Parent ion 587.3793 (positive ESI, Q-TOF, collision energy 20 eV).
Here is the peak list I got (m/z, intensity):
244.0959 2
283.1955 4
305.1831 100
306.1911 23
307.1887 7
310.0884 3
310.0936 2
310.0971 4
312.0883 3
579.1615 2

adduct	[2M+Na]+
neutral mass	282.1943
formula	C15H26N2O3
fragments	305.1831 C15H26N2NaO3+
smiles	CC(CC(=O)O)N1CCN(C(=O)CCC2CCC2)CC1
